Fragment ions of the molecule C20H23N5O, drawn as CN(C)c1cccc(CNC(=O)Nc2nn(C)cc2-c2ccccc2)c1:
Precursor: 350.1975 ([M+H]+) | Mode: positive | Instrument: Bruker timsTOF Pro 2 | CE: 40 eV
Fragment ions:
134.0970 100
91.0544 11
93.0702 8
119.0733 8
94.0667 5
77.0389 4
118.0656 4
133.0887 3
105.0703 3
132.0814 2
CCS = 182.3
